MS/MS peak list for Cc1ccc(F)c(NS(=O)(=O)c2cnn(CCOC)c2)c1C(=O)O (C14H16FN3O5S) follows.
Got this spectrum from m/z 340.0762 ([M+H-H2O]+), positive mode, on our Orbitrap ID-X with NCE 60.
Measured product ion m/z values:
59.0493=100% = C3H7O+
79.0214=49%
91.0544=30% = C7H7+
98.9757=46%
116.9862=32%
122.0402=18% = C7H5FN+
130.9913=20% = C3H3N2O2S+
169.0545=23%
